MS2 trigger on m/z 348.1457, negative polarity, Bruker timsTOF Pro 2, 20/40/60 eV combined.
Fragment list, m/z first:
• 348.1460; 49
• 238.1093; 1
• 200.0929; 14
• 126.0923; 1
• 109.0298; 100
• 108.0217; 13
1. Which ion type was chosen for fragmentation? [M-H]-
2. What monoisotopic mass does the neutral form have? 349.1525
3. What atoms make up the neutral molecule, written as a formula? C18H23NO6
4. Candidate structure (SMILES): CCCN(CC1COc2ccccc2O1)C(=O)C1CCC(C(=O)O)O1
